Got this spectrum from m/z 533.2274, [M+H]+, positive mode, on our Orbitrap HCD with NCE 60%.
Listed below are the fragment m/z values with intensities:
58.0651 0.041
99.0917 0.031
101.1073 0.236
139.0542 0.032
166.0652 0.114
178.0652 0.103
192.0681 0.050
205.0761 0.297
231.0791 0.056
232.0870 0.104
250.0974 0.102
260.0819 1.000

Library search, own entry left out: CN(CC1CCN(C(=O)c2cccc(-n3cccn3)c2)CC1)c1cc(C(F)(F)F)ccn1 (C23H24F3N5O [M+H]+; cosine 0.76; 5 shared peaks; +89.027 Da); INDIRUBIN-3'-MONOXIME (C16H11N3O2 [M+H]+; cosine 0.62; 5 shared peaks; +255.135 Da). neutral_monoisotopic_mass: 532.2198. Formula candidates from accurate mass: C16H35F3N4O12 (-0.4 ppm), C29H27F3N6O (+0.5 ppm), C21H31F3N8O3S (+1.7 ppm), C26H40Cl2FN2O2P (+2.4 ppm); 200 CHNOPSFCl formulas within 5 ppm. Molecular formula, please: C29H27F3N6O. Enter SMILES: Cc1ccc(C(=O)Nc2ccc(CN3CCN(C)CC3)c(C(F)(F)F)c2)cc1C#Cc1cnc2ccnn2c1.
